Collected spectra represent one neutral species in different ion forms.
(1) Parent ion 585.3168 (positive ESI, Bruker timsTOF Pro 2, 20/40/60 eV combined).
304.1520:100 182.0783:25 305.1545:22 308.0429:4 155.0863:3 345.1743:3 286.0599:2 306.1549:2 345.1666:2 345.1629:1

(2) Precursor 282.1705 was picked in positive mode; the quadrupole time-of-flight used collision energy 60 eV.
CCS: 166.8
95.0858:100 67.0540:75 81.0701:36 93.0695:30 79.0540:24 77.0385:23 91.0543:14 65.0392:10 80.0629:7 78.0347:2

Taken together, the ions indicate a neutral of 281.1638 from 585.3168 as [2M+Na]+; 281.1632 from 282.1705 as [M+H]+.
Predicted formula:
C15H23NO4
What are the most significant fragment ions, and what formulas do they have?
from the [2M+Na]+ precursor, 304.1520 C15H23NNaO4+; 182.0783 C7H13NNaO3+
Can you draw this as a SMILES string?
O=C(O)CN(C(=O)CC1=CCCCC1)C1CCOCC1
Best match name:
2-[2-(cyclohex-1-en-1-yl)-N-(oxan-4-yl)acetamido]acetic acid
